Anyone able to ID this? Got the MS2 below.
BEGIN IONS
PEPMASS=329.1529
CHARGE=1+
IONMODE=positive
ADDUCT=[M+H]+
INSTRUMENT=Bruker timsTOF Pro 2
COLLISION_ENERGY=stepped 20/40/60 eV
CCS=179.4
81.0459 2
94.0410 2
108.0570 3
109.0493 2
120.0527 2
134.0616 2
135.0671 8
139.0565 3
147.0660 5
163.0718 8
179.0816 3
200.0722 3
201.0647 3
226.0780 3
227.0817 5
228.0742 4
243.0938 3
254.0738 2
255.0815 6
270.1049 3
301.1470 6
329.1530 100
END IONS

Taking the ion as [M+H]+, the neutral mass is 329.1529 - 1.0073 = 328.1456 Da.
Considering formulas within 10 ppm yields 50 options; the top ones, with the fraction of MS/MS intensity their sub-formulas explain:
C15H24N2O4S -0.2 ppm, 74%
C13H18F2N6O2 -0.9 ppm, 76%
C16H17FN6O +2.5 ppm, 91%
C16H20N6S -4.2 ppm, 69%
C13H21FN6OS -7.7 ppm, 72%
Record: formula C16H17FN6O; mass accuracy +2.5 ppm; RDBE 11; chosen by fragment support.
How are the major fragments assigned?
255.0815 C12H8FN6+, loss of C4H10O
163.0718 C6H7N6+, loss of C10H11FO
139.0565 C8H8FO+, loss of C8H10N6
Fragment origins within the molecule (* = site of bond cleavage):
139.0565 *C(*)c1ccc(OC)c(F)c1
Name: 3-(3-fluoro-4-methoxyphenyl)-1-{3-methyl-3H-[1,2,3]triazolo[4,5-d]pyrimidin-7-yl}pyrrolidine; Formula: C16H17FN6O; SMILES: COc1ccc(C2CCN(c3ncnc4c3nnn4C)C2)cc1F
